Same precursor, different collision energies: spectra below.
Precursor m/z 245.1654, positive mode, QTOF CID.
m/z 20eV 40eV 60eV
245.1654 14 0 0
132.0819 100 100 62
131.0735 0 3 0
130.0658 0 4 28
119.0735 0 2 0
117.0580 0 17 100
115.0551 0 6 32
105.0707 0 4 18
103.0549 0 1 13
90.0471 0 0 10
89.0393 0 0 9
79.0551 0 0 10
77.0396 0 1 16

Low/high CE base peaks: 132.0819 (C9H10N+) / 117.0580 (C8H7N+).
{"adduct": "[M+H]+", "formula": "C15H20N2O", "smiles": "C(=O)(CN1CCc2ccccc21)NC1CCCC1"}
